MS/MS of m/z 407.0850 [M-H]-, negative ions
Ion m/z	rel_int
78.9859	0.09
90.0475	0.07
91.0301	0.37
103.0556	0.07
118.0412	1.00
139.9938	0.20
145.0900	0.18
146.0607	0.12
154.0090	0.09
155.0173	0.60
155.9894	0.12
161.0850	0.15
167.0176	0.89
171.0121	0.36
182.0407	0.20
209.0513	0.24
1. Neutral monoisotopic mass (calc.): 408.0926
2. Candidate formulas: C17H20N4O4S2 (-0.8 ppm), C10H22Cl2N6O7 (-1.0 ppm), C27H17ClO2 (+1.4 ppm), C18H21F4O2PS (-3.2 ppm); 224 CHNOPSFCl formulas within 10 ppm
3. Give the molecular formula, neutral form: C17H20N4O4S2
4. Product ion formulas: 209.0513 C8H9N4OS-, 155.0173 C7H7O2S-, 118.0412 C6H4N3-, 78.9859 CH3O2S-
5. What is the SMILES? CCCC(NS(=O)(=O)c1ccc(S(C)(=O)=O)cc1)c1nnc2ccccn12
6. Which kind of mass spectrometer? Bruker timsTOF Pro 2
7. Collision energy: 60 eV
8. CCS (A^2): 187.1
